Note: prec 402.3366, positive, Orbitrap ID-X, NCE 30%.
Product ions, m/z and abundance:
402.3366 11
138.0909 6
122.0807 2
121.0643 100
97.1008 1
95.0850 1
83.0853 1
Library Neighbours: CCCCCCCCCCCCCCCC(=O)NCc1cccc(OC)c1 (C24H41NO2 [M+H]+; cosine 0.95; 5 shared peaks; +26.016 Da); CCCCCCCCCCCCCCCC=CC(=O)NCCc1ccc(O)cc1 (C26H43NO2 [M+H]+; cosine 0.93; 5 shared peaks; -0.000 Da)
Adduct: [M+H]+
Formula: C26H43NO2
Class: Phenol ethers
Groups: amide, methoxy, benzene ring, long alkyl chain
Smiles: CCCCCCCCC=CCCCCCCCC(=O)NCc1cccc(OC)c1
Name: (9Z)-N-[(3-Methoxyphenyl)methyl]-9-octadecenamide
